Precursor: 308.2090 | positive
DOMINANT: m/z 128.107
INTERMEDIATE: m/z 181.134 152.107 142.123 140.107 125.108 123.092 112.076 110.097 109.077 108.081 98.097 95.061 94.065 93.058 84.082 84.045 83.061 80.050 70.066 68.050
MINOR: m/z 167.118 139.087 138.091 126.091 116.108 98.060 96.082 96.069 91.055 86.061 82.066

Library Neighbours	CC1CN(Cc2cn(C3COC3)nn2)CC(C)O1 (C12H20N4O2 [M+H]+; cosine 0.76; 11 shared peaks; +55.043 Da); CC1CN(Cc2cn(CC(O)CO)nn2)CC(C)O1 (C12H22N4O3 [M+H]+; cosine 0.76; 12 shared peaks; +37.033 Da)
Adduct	[M+H]+
Candidate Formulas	C12H26FN5O3 (-0.8 ppm), C15H25N5O2 (+2.9 ppm), C12H29N5O2S (-8.0 ppm), C10H23F2N9 (-8.9 ppm); 9 CHNOPSFCl formulas within 10 ppm
Formula	C15H25N5O2
Smiles	CC1CN(Cc2cn(CC(=O)NCC3CC3)nn2)CC(C)O1
Instrument	Bruker timsTOF Pro 2
Collision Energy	40 eV
Ccs	184.1
